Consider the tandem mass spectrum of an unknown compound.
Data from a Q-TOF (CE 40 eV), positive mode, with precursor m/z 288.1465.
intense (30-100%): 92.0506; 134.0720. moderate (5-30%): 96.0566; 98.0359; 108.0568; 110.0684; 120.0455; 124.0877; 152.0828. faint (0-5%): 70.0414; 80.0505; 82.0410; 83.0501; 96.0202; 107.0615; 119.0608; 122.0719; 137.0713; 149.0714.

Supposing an [M+H]+ ion, M works out to 288.1465 - 1.0073 = 287.1392 Da.
There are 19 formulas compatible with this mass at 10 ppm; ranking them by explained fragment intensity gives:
C11H18FN5O3 -0.5 ppm, 100%
C14H17N5O2 +3.5 ppm, 100%
C11H21N5O2S -8.3 ppm, 100%
C12H22N3O3P -2.3 ppm, 97%
C8H19F2N5O4 -4.5 ppm, 97%
Rather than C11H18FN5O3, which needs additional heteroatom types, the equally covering C14H17N5O2 is selected (+3.5 ppm, RDBE 9).
Fragment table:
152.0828 C7H10N3O+, loss of C7H8N2O
134.0720 C7H8N3+, loss of C7H10N2O2
124.0877 C6H10N3+, loss of C8H8N2O2
120.0455 C7H6NO+, loss of C7H12N4O
108.0568 C5H6N3+, loss of C9H12N2O2
98.0359 C3H4N3O+, loss of C11H14N2O
92.0506 C6H6N+, loss of C8H12N4O2
Proposed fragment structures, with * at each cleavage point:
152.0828 *CC1CCC(c2ncn[nH]2)O1
120.0455 *C(=O)c1ncccc1C
108.0568 *CCC(*)c1ncn[nH]1
98.0359 *OC(*)c1ncn[nH]1
Conclusion: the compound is Cc1cccnc1C(=O)NCC1CCC(c2ncn[nH]2)O1, formula C14H17N5O2.
Isomers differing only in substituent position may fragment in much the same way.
